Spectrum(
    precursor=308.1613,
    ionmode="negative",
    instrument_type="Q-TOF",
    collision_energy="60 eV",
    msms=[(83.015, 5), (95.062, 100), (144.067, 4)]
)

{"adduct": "[M-H]-", "precursor_ion": "C15H22N3O4-", "fragments": "144.067 C6H10NO3-; 95.062 C5H7N2-; 83.015 C4H3O2-", "formula": "C15H23N3O4", "rdbe": "6", "smiles": "C1COCC(CC(=O)O)N1C(=O)CC(C)n1nc(C)cc1C"}
